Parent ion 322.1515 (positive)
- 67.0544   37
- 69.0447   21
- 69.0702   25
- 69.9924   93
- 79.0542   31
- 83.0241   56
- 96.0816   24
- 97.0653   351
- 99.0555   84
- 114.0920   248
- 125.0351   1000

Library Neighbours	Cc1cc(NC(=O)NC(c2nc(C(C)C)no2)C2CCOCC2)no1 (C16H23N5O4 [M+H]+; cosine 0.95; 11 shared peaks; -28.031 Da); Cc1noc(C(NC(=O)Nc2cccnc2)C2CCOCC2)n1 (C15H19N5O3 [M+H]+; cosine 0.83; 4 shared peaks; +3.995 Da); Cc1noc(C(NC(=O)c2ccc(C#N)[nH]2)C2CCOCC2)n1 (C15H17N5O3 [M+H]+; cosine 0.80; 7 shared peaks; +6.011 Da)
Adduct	[M+H]+
Candidate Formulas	C14H19N5O4 (+1.6 ppm), C11H20FN5O5 (-1.9 ppm), C14H27NO3S2 (+3.1 ppm), C12H16FN9O (-6.1 ppm); 29 CHNOPSFCl formulas within 10 ppm
Formula	C14H19N5O4
Precursor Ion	C14H20N5O4+
Smiles	Cc1noc(C(NC(=O)Nc2cc(C)on2)C2CCOCC2)n1
Name	1-[(3-methyl-1,2,4-oxadiazol-5-yl)(oxan-4-yl)methyl]-3-(5-methyl-1,2-oxazol-3-yl)urea
Instrument	Bruker timsTOF Pro 2
Collision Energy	40 eV
Ccs	175.3
